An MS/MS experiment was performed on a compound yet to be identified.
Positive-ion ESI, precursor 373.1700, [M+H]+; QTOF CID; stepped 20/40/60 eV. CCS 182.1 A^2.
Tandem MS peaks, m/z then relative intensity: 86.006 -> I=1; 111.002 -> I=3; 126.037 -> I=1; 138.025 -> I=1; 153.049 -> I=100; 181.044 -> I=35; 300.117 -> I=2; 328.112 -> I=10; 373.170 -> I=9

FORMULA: C19H24N4O2S
SMILES: CN(C)C(=O)C(Cc1ccccc1)NC(=O)C1CCCN1c1nccs1
